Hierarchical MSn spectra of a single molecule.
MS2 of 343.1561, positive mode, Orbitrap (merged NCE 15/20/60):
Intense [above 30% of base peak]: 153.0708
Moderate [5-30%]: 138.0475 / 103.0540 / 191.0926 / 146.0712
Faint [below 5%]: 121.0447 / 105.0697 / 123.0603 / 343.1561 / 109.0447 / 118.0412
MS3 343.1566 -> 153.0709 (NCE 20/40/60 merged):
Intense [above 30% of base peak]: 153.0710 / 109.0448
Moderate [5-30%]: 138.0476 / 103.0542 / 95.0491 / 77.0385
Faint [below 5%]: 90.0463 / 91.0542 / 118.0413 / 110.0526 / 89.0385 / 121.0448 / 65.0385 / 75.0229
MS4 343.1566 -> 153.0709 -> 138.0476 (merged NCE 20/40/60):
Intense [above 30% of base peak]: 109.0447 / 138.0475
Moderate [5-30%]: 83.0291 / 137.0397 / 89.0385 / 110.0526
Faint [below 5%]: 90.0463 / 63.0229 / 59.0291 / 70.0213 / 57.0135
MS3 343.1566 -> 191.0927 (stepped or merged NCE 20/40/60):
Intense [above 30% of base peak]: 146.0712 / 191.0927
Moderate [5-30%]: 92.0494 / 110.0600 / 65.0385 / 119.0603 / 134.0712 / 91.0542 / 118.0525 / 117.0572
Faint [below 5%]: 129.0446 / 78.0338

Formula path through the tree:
C18H20FN4O2+ -(C9H10N4O)-> C9H10FO+ -(CH3)-> C8H7FO+
C18H20FN4O2+ -(C9H9FO)-> C9H11N4O+
ADDUCT	[M+H]+
FORMULA	C18H19FN4O2
SMILES	COc1ccc(C(C)NC(=O)Cn2nc(C)c3cccnc32)cc1F
